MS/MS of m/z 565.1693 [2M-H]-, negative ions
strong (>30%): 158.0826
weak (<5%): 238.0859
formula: C13H17NO4S
fragments: 158.0826 C7H12NO3-
rdbe: 6
name: 2-[N-(oxan-4-yl)-2-(thiophen-2-yl)acetamido]acetic acid
smiles: O=C(O)CN(C(=O)Cc1cccs1)C1CCOCC1
instrument: Bruker timsTOF Pro 2
collision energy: 60 eV
ccs: 233.5
